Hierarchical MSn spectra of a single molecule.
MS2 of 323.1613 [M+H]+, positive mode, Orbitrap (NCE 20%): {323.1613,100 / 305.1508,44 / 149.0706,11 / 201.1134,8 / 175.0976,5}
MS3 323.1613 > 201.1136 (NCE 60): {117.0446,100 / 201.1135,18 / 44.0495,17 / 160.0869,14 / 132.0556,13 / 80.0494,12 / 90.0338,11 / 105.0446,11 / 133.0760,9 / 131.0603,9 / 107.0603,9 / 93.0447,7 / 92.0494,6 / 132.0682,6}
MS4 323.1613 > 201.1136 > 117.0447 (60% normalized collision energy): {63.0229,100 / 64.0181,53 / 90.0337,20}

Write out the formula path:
C17H19N6O+ -(C6H6N2O)-> C11H13N4+ -(C4H8N2)-> C7H5N2+
Formula	C17H18N6O
Smiles	Cc1nc(NCCNC(=O)c2ccccn2)cc(-n2cccc2)n1
